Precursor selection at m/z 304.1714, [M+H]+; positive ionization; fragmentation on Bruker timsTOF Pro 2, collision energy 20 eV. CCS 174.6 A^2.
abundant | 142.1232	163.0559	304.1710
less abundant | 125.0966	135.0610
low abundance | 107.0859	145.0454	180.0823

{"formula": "C18H22FNO2", "smiles": "CC1(C)C(NC(=O)C2CC2c2ccc(F)cc2)C2CCOC21"}
